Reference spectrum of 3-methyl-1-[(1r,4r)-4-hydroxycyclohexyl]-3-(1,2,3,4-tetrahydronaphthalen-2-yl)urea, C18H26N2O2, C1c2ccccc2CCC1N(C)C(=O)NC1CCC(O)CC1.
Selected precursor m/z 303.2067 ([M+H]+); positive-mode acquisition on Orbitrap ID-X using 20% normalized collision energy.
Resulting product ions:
Big peaks (above 30% of base peak)	131.0854; 162.1276; 303.2068
Mid-size peaks (5-30%)	173.1286
Small peaks (below 5%)	188.1070
